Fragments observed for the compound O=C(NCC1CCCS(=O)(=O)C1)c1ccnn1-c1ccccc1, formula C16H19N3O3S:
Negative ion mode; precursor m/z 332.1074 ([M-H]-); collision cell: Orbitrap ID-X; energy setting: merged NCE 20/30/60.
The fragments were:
BEGIN PEAKS
332.1068 25 = C16H18N3O3S-
188.0379 24 = C7H10NO3S-
143.0608 23 = C9H7N2-
116.0500 100
41.9981 15 = CNO-
END PEAKS
